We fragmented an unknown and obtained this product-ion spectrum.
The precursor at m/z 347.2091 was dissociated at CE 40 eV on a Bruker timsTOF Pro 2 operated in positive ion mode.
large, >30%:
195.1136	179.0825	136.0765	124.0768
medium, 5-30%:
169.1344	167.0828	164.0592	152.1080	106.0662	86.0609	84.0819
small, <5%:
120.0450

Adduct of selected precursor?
[M+H]+
What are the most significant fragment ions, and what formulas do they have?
195.1136 C10H15N2O2+; 136.0765 C8H10NO+; 124.0768 C7H10NO+
m/z 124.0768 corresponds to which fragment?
C7H10NO+
Peaks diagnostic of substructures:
84.0819 = tetrahydropyridinium (piperidine type)
What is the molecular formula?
C18H26N4O3
What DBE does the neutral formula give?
8
What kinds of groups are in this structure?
lactam; methoxy; urea; pyridine; piperidine
Suggested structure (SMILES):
COc1cnccc1C(C)NC(=O)N1CCC(N2CCCC2=O)CC1
